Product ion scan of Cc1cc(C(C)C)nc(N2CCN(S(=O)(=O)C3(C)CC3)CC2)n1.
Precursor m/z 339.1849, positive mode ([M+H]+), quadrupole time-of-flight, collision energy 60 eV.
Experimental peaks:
136.0880   22 / 137.0957   40 / 152.1192   100 / 162.1036   13 / 163.1112   16 / 164.1190   45 / 178.1346   50 / 190.1344   13
CCS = 176.2
